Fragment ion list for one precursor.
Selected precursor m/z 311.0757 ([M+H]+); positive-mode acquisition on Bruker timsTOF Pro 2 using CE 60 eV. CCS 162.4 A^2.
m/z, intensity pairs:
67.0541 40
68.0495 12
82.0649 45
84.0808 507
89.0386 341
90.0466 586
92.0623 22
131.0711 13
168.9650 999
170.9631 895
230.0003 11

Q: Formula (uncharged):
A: C14H19BrN2O
Q: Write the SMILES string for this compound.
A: c1(Br)ccccc1CC(=O)N(C)C1CCNCC1
